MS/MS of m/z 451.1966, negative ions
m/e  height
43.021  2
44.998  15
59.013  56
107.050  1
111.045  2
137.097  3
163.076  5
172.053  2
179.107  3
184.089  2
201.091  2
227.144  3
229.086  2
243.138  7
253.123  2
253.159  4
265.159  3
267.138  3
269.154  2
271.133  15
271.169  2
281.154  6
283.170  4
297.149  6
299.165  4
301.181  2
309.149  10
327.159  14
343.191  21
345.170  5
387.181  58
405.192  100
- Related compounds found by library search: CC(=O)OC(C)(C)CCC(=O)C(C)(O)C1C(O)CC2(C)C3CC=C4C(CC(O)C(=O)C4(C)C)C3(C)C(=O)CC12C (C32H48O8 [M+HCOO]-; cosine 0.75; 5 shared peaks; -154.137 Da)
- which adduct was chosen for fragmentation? [M+HCOO]-
- Enter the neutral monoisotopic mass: 406.1992
- Formulas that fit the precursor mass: C21H25F3N4O (+0.9 ppm), C11H23F5N10O (+1.8 ppm), C22H30O7 (-1.9 ppm), C14H32ClFN4O6 (-2.6 ppm), C24H24F2N4 (+3.7 ppm); 52 CHNOPSFCl formulas within 5 ppm
- Formula: C22H30O7
- Indicative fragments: 59.013 = acetate or sugar cross-ring ion
- Into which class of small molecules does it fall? Lipids and lipid-like molecules > Prenol lipids
- Where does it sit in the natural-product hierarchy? Terpenoids; Diterpenoids; Kaurane and Phyllocladane diterpenoids
- Putative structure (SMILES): C=C1C(=O)C23C(O)C1CCC2C12COC3(O)C(O)C1C(C)(C)CCC2OC(C)=O
- Name: Lasiokaurin
- Known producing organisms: Isodon longitubus, Isodon rugosus, Isodon rubescens, Isodon serra, among others
- MS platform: Orbitrap ID-X, MSn scans merged into one pseudo-MS2
- Which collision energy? merged NCE 15/20/40/60
